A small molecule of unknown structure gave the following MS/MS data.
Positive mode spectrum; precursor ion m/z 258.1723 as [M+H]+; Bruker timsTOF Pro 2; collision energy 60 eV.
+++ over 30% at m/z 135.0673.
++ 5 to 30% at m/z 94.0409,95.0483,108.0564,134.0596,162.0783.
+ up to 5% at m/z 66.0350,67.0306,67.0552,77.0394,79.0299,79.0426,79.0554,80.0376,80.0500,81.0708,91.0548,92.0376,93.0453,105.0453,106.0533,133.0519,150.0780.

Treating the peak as [M+H]+ leaves a neutral of 258.1723 - 1.0073 = 257.1650 Da.
The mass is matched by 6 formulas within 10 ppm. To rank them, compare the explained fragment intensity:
C14H19N5 +3.8 ppm, 95%
C11H20FN5O -0.6 ppm, 30%
C11H23N5S -9.3 ppm, 25%
C13H24ClN3 -3.3 ppm, 10%
The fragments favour C14H19N5 (+3.8 ppm; RDBE 8).
Proposed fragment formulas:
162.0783 C7H8N5+, loss of C7H12
135.0673 C6H7N4+, loss of C8H13N
134.0596 C6H6N4+, loss of C8H14N
79.0554 C6H7+, loss of C8H13N5
67.0552 C5H7+, loss of C9H13N5
Substructure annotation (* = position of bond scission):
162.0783 *CNc1ccc2nnc(C)n2n1
135.0673 *c1ccc2nnc(C)n2n1
134.0596 *c1ccc2nnc(C)n2n1
79.0554 *C1=CCCCC1
The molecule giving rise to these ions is Cc1nnc2ccc(NCCC3=CCCCC3)nn12 (C14H19N5).
